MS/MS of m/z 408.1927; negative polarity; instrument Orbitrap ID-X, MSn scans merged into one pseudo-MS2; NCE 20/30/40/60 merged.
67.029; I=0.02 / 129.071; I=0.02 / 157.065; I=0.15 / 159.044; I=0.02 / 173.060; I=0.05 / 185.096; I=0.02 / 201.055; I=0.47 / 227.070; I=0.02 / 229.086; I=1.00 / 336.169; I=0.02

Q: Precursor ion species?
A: [M-H]-
Q: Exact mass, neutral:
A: 409.2002
Q: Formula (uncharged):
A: C23H27N3O4
Q: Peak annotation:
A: 229.086 C14H13O3-, 201.055 C12H9O3-, 173.060 C11H9O2-, 157.065 C11H9O-
Q: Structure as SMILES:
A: Cc1c(OC(C)C(=O)NCCCn2ccnc2)ccc2c3c(c(=O)oc12)CCCC3
